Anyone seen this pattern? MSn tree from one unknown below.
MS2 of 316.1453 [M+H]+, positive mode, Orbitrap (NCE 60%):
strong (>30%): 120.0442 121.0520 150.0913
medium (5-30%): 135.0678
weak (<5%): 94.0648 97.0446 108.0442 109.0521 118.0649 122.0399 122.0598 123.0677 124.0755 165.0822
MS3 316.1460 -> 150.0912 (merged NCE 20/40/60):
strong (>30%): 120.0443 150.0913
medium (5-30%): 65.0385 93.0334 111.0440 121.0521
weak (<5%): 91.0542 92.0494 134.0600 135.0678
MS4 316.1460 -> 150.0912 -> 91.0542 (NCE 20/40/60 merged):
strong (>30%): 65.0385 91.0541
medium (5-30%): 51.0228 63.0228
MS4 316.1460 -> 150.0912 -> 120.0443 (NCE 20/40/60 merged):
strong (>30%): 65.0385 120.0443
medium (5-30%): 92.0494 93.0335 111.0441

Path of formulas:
C17H19FN3O2+ -(C8H7FN2O)-> C9H12NO+ -(C2H5NO)-> C7H7+
C17H19FN3O2+ -(C8H7FN2O)-> C9H12NO+ -(C2H6)-> C7H6NO+
{"formula": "C17H18FN3O2", "smiles": "COc1ccccc1NC(C)C(=O)NN=Cc1ccc(F)cc1", "name": "N'-(4-fluorobenzylidene)-2-(2-methoxyanilino)propanohydrazide"}
